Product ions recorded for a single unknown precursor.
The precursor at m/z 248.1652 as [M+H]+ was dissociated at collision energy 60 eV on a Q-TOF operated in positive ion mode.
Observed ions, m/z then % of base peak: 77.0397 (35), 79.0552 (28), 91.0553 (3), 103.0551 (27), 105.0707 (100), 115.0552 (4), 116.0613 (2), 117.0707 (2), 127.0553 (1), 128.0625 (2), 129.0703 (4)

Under [M+H]+, neutral M equals 248.1652 - 1.0073 = 247.1579 Da.
Within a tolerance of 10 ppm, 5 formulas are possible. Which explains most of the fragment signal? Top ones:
C8H21N7S 0.0 ppm, 13%
C12H22FNO3 -1.8 ppm, 0%
C15H21NO2 +2.8 ppm, 98%
C10H22ClN5 +6.3 ppm, 0%
C8H18FN7O +9.1 ppm, 20%
Fragment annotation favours C15H21NO2, with a +2.8 ppm error and RDBE of 6.
Fragment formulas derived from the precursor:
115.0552 C9H7+, loss of C6H15NO2
105.0707 C8H9+, loss of C7H13NO2
103.0551 C8H7+, loss of C7H15NO2
79.0552 C6H7+, loss of C9H15NO2
77.0397 C6H5+, loss of C9H17NO2; phenyl
Final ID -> Cc1ccc(C2CCCC2N(C)CC(=O)O)cc1 | C15H21NO2
